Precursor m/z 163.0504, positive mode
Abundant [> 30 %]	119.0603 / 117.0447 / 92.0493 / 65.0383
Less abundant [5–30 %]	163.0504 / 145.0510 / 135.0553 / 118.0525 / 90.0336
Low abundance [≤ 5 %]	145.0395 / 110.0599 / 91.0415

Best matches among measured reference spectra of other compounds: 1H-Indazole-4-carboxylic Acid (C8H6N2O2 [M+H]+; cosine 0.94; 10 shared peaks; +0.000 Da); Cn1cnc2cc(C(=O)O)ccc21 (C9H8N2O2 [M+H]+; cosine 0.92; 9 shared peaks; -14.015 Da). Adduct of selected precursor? [M+H]+. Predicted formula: C8H6N2O2. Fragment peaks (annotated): 145.0395 C8H5N2O+; 135.0553 C7H7N2O+; 119.0603 C7H7N2+; 118.0525 C7H6N2+; 117.0447 C7H5N2+. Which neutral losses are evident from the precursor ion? H2O (water) to 145.0395, CO (carbon monoxide) to 135.0553, CO2 (carbon dioxide) to 119.0603, CH2O2 (formic acid (or H2O + CO)) to 117.0447. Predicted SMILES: O=C(O)c1ccc2nc[nH]c2c1. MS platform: Orbitrap ID-X. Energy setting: NCE 60%.
